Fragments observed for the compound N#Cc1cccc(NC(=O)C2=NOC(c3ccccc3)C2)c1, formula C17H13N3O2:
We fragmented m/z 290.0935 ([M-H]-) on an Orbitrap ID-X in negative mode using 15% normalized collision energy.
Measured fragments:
- 40.019 | 100 C2H2N-
- 143.025 | 77 C8H3N2O-
- 65.999 | 71 C3NO-
- 184.052 | 50 C10H6N3O-
- 117.046 | 42 C7H5N2-
- 290.094 | 37 C17H12N3O2-
